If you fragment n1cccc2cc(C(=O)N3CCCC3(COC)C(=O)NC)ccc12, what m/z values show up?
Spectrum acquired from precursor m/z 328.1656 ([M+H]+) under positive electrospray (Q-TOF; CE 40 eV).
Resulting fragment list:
{129.0580, 999} <C9H7N+> / {328.1661, 269} <C18H22N3O3+> / {156.0453, 246} <C10H6NO+> / {158.0609, 221} <C10H8NO+> / {114.0918, 217} <C6H12NO+> / {128.0501, 54} <C9H6N+> / {287.1390, 48} / {199.0873, 35} <C12H11N2O+> / {127.0871, 31} <C6H11N2O+> / {82.0654, 24} <C5H8N+>
Collision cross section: 184.7
